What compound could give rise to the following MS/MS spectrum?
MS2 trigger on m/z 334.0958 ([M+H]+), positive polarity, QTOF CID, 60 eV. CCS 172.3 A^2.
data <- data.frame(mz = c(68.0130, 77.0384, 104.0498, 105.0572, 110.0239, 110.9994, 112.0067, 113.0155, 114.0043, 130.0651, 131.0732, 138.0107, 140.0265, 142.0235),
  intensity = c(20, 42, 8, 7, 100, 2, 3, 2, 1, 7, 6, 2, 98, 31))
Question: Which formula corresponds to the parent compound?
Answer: C16H16ClN3O3
Question: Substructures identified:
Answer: amide, lactam, benzene ring, aryl chloride
Question: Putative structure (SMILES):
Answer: Cc1ocnc1C(=O)N(C)C1CCN(c2ccccc2Cl)C1=O
Question: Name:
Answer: N-[1-(2-chlorophenyl)-2-oxopyrrolidin-3-yl]-N,5-dimethyl-1,3-oxazole-4-carboxamide
